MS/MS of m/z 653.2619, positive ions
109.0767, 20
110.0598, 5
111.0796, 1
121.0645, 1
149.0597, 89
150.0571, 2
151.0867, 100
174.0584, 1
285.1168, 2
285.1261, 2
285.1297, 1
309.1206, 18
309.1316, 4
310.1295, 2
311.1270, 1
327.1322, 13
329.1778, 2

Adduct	[2M+H]+
Formula	C18H18N2O4
Smiles	CC(=O)Nc1cccc(NC(=O)Cc2ccc3c(c2)OCCO3)c1
Instrument	Bruker timsTOF Pro 2
Collision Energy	60 eV
Ccs	245.7
